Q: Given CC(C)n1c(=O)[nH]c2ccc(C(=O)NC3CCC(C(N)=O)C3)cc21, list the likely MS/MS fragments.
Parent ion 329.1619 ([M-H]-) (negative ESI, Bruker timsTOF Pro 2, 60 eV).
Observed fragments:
131.0615:6[C8H7N2-] 132.0332:62[C7H4N2O-] 133.0410:100[C7H5N2O-] 158.0363:20[C8H4N3O-] 159.0569:6[C9H7N2O-] 176.0469:12[C8H6N3O2-] 202.0623:27[C10H8N3O2-] 242.0937:7[C13H12N3O2-]
Ion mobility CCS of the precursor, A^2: 190.6
